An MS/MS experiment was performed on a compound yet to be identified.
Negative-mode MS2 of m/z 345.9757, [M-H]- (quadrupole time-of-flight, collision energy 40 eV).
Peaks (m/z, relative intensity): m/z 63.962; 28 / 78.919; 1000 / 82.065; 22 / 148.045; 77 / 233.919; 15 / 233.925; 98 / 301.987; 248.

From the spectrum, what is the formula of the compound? C12H14BrNO4S. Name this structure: 3-bromo-4-(cyclopentylsulfamoyl)benzoic acid. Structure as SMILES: O=S(=O)(NC1CCCC1)c1ccc(C(=O)O)cc1Br.
